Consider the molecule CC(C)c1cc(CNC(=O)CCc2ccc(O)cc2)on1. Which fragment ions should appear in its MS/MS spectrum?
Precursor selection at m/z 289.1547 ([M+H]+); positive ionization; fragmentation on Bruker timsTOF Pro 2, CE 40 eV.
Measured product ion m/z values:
# | MZ | Relative [%] | label
----- | ----- | ----- | -----
1 | 107.0494 | 100 | C7H7O+
2 | 99.0553 | 7 | C4H7N2O+
3 | 124.0759 | 7 | C7H10NO+
4 | 77.0384 | 6 | C6H5+
5 | 82.0288 | 6 | C4H4NO+
6 | 121.0654 | 5 | C8H9O+
CCS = 160.2
